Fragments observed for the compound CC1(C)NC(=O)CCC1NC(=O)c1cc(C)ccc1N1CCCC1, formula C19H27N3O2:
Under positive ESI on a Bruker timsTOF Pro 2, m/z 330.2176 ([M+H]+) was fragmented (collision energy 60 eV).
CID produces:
91.056 [11](C7H7+) 103.055 [6](C8H7+) 115.055 [5](C9H7+) 127.055 [8](C10H7+) 128.063 [36](C10H8+) 130.066 [9](C9H8N+) 131.073 [5](C9H9N+) 141.070 [5](C11H9+) 142.066 [5](C10H8N+) 143.086 [15](C11H11+) 144.082 [9](C10H10N+) 146.061 [13](C9H8NO+) 153.070 [9] 154.066 [98](C11H8N+) 155.073 [100](C11H9N+) 160.076 [7](C10H10NO+) 168.082 [16](C12H10N+) 169.089 [10](C12H11N+) 170.097 [86](C12H12N+) 188.108 [17](C12H14NO+)
